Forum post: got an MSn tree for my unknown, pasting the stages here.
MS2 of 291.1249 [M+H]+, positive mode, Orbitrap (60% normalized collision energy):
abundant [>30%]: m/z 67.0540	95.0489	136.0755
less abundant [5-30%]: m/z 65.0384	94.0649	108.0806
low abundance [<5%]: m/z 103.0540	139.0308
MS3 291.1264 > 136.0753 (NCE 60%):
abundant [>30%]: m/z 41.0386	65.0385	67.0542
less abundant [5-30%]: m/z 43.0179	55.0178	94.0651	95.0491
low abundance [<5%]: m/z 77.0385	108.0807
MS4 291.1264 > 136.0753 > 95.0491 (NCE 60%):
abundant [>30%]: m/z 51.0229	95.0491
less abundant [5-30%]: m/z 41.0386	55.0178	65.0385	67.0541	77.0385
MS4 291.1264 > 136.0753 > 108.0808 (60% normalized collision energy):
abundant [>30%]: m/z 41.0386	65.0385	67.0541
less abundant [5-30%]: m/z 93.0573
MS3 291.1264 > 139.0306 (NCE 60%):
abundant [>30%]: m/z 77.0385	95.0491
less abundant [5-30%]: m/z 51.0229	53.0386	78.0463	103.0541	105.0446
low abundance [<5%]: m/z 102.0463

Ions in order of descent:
C16H20ClN2O+ -(C8H10ClN)-> C8H10NO+ -(C2H3N)-> C6H7O+
C16H20ClN2O+ -(C8H10ClN)-> C8H10NO+ -(CO)-> C7H10N+
C16H20ClN2O+ -(C8H12N2O)-> C8H8Cl+
Question: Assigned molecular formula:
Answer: C16H19ClN2O
Question: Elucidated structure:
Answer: Cc1nc2c(o1)CCCC2NC(C)c1ccccc1Cl
